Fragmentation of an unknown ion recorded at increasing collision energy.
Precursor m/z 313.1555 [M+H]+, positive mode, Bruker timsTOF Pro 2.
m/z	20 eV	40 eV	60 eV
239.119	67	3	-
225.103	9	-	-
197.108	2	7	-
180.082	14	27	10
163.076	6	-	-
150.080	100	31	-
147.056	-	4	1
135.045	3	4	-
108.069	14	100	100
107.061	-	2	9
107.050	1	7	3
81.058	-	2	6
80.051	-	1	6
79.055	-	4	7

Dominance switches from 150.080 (C8H10N2O+) to 108.069 (C6H8N2+) across the collision energy range.
Question: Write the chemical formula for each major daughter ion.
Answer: 239.119 C15H15N2O+; 180.082 C13H10N+; 150.080 C8H10N2O+; 108.069 C6H8N2+
Question: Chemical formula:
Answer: C18H20N2O3
Question: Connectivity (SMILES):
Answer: CCOC(=O)C(Nc1ccc(NC(C)=O)cc1)c1ccccc1
